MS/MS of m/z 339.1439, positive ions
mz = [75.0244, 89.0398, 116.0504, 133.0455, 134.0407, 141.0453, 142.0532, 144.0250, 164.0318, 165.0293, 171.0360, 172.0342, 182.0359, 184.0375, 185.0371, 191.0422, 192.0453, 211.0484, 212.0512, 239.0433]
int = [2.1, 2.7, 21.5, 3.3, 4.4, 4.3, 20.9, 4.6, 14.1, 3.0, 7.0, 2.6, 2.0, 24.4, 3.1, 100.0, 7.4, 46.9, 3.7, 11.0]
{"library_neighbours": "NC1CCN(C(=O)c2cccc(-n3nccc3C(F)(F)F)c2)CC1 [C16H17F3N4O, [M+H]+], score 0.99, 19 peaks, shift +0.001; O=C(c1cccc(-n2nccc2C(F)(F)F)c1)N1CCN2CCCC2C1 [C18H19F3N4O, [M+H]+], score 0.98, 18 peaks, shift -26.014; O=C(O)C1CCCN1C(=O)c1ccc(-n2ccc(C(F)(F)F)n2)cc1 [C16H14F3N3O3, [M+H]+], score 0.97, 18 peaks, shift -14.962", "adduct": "[M+H]+", "formula": "C16H17F3N4O", "smiles": "c1(-n2nccc2C(F)(F)F)cccc(C(=O)N2CCCC(N)C2)c1", "instrument": "Bruker timsTOF Pro 2", "collision_energy": "60 eV", "ccs": "180.1"}
